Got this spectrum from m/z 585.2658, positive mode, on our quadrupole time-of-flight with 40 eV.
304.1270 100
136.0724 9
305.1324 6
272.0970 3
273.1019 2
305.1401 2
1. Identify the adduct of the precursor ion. [2M+Na]+
2. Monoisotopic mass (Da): 281.1376
3. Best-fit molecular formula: C13H19N3O4
4. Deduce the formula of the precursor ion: C26H38N6NaO8+
5. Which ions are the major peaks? 304.1270 C13H19N3NaO4+
6. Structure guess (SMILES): COCC1(C(=O)O)CCCN1C(=O)Cc1ccnn1C
